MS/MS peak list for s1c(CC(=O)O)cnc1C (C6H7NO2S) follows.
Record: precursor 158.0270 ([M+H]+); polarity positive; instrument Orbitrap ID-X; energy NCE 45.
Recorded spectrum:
(158.0271 7)(C6H8NO2S+) (113.0292 35)(C5H7NS+) (86.0033 38) (80.0244 59) (79.0209 100) (72.0025 5) (65.0009 15) (63.9975 64) (62.0138 10) (61.0104 16) (46.9948 9)
